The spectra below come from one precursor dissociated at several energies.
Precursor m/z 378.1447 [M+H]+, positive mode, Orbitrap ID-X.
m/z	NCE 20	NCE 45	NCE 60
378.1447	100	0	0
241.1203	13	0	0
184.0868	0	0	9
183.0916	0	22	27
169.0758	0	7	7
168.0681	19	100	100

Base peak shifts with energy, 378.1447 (C21H20N3O4+) first, then 168.0681 (C11H8N2+) at the top of the ramp.
1. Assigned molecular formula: C21H19N3O4
2. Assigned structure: CC(Oc1ccc2c(c1)OCO2)C(=O)NCc1cccnc1-c1ccncc1
